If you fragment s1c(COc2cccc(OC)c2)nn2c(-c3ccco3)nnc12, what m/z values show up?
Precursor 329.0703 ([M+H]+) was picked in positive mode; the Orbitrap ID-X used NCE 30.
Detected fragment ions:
[109.0647, 4][C7H9O+]  [137.0596, 10][C8H9O2+]
[162.0548, 12]  [163.0628, 4]
[168.0226, 6]  [179.0148, 35]
[206.0256, 100][C8H6N4OS+]  [329.0700, 9][C15H13N4O3S+]
